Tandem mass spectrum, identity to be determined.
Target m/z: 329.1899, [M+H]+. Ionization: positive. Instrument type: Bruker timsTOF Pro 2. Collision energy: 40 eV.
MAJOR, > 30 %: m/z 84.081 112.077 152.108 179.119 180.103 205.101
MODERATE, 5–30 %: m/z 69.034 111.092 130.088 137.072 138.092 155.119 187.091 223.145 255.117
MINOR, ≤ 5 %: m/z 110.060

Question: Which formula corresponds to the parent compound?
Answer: C16H28N2O3S
Question: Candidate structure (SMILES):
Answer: CC(C)(C)S(=O)CCNC(=O)C1CCCN(C(=O)C2CC2)C1
